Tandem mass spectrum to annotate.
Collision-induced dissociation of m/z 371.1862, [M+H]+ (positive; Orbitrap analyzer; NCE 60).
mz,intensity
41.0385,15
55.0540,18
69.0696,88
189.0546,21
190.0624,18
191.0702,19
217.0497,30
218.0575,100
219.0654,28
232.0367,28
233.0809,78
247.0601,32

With [M+H]+ as the ion type, we get M = 371.1862 - 1.0073 = 370.1789.
5 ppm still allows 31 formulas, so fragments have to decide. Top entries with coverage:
C15H26N6O3S +0.6 ppm, 100%
C22H26O5 +2.4 ppm, 100%
C10H27ClN10OS +2.9 ppm, 88%
C20H28F2O2S +3.0 ppm, 100%
Coverage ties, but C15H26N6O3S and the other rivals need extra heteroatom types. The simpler C22H26O5 is right (+2.4 ppm; RDBE 10).
Working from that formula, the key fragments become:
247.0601 C13H11O5+, loss of C9H16
233.0809 C13H13O4+, loss of C9H14O
232.0367 C12H8O5+, loss of C10H19
219.0654 C12H11O4+, loss of C10H16O
218.0575 C12H10O4+, loss of C10H17O
217.0497 C12H9O4+, loss of C10H18O
191.0702 C11H11O3+, loss of C11H16O2
189.0546 C11H9O3+, loss of C11H18O2
69.0696 C5H9+, loss of C17H18O5; prenyl cation
Bond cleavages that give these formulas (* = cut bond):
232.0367 *Oc1c(*)c(O)cc2c1C(=O)C(C)=C(OC)C2=O
219.0654 *c1c(O)cc2c(c1*)C(=O)C(C)=C(OC)C2=O
218.0575 *c1c(O)cc2c(c1*)C(=O)C(C)=C(OC)C2=O
217.0497 *c1c(O)cc2c(c1*)C(=O)C(C)=C(OC)C2=O
Here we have Furaquinocin C, C22H26O5, whose SMILES is COC1=C(C)C(=O)c2c(cc(O)c3c2OC(C)C3(C)CCC=C(C)C)C1=O.
